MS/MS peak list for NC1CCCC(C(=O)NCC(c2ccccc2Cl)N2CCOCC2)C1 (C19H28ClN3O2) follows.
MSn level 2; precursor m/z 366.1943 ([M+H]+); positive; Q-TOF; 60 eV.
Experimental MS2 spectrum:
77.039   7 [C6H5+], 79.054   34 [C6H7+], 81.070   100 [C6H9+], 91.054   6 [C7H7+], 109.065   15 [C7H9O+], 118.065   18 [C8H8N+], 119.073   20 [C8H9N+], 126.092   6 [C7H12NO+], 137.016   5 [C8H6Cl+], 154.042   24 [C8H9ClN+], 162.011   7 [C9H5ClN+]
Ion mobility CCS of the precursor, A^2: 189.9
